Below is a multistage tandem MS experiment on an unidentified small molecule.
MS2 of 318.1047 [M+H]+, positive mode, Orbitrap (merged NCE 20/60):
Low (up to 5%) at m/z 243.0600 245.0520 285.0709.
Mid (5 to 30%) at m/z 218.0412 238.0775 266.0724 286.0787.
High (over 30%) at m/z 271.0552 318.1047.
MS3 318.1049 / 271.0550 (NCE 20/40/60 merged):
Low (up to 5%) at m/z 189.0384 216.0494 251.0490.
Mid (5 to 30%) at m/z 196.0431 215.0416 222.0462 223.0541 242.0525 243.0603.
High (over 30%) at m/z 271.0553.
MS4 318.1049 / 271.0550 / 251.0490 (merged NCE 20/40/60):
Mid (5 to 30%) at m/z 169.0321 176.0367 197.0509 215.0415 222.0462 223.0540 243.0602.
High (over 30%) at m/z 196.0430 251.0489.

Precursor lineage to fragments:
C16H14F2N3O2+, minus C2H7O gives C14H7F2N3O+, minus FH gives C14H6FN3O+
Q: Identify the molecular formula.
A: C16H13F2N3O2
Q: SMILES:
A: COC(=O)c1cc2c(ncn2C)c(F)c1Nc1ccccc1F
Q: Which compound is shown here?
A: methyl 4-fluoro-5-((2-fluorophenyl)amino)-1-methyl-1H-benzo[d]imidazole-6-carboxylate
